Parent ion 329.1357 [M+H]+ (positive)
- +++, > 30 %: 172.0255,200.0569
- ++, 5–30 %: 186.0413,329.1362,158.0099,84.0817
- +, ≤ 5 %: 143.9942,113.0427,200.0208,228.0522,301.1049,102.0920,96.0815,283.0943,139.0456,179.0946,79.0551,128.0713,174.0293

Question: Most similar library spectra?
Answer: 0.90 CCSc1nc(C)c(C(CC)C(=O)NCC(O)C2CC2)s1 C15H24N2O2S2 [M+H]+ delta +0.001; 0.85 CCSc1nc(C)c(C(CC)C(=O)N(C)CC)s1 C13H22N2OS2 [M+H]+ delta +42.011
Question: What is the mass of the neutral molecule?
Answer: 328.1279
Question: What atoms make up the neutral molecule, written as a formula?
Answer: C15H24N2O2S2
Question: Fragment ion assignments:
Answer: 228.0522 C10H14NOS2+; 200.0569 C9H14NS2+; 200.0208 C8H10NOS2+; 186.0413 C8H12NS2+; 172.0255 C7H10NS2+; 158.0099 C6H8NS2+; 143.9942 C5H6NS2+; 84.0817 C5H10N+
Question: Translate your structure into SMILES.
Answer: CCSc1nc(C)c(C(CC)C(=O)N2CCCC(O)C2)s1
Question: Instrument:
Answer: Bruker timsTOF Pro 2
Question: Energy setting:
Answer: 40 eV
Question: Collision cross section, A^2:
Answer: 178.4
